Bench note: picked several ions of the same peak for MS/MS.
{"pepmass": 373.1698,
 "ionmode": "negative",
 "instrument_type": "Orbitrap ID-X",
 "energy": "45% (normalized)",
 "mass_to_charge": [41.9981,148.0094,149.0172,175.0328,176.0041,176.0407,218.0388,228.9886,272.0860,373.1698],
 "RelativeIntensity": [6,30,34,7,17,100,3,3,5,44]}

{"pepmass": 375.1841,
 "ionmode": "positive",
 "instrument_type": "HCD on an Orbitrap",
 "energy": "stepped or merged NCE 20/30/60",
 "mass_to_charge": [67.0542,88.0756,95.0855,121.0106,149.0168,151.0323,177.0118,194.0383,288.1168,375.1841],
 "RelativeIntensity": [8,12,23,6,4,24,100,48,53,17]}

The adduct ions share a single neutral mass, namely 374.1771 from 373.1698 as [M-H]-; 374.1768 from 375.1841 as [M+H]+.
- Formula: C19H26N4O2S
- Label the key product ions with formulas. from the [M+H]+ precursor, 288.1168 C15H18N3OS+; 194.0383 C8H8N3OS+; 177.0118 C8H5N2OS+; 151.0323 C7H7N2S+; 95.0855 C7H11+
- Structure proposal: CC(NC(=O)c1ccc(-c2ccn[nH]2)s1)C1(N2CCOCC2)CCCC1
